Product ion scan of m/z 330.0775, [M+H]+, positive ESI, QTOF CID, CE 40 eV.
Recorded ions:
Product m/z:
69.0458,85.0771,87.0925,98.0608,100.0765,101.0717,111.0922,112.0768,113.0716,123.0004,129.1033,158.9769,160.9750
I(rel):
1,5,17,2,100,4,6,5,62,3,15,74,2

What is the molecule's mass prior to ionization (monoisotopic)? 329.0698. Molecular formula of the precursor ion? C14H18Cl2N3O2+. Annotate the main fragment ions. 158.9769 C7H5Cl2+, 113.0716 C5H9N2O+, 100.0765 C5H10NO+. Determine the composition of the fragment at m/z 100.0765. C5H10NO+. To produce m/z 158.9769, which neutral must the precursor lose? C7H13N3O2. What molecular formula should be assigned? C14H17Cl2N3O2. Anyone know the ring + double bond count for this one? 7. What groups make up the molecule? lactam; urea; benzene ring; aryl chloride. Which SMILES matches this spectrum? CN1CCN(C(=O)NCc2ccc(Cl)c(Cl)c2)CCC1=O.
